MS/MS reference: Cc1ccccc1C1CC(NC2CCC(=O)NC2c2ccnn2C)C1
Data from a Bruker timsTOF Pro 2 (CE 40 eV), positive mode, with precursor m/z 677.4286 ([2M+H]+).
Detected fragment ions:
{143.085 = 21.1 = C11H11+; 145.102 = 10.8 = C11H13+; 178.097 = 19.8 = C9H12N3O+; 190.099 = 100.0 = C10H12N3O+; 195.124 = 16.4 = C9H15N4O+; 276.031 = 2.0; 322.192 = 27.6 = C20H24N3O+}
CCS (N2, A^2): 273.0
